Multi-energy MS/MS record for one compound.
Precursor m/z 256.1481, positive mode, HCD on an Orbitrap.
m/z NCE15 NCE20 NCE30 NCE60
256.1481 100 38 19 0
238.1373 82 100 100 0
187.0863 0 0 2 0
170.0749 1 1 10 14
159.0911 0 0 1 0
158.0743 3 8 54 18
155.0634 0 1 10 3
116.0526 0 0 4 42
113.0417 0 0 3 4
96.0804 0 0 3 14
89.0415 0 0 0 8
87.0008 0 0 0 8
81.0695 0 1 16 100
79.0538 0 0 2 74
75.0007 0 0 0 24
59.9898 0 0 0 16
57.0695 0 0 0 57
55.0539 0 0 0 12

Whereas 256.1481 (C12H22N3OS+) is the most intense fragment under gentle conditions, 81.0695 (C6H9+) prevails under harsh ones.
Q: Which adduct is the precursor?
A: [M+H]+
Q: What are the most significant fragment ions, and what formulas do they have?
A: 238.1373 C12H20N3S+; 170.0749 C7H12N3S+; 158.0743 C6H12N3S+; 96.0804 C6H10N+; 81.0695 C6H9+; 79.0538 C6H7+; 57.0695 C4H9+; 55.0539 C4H7+
Q: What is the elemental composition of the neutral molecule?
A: C12H21N3OS
Q: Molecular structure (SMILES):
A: N(CC1(O)CCCC1)c1nc(C(C)(C)C)ns1
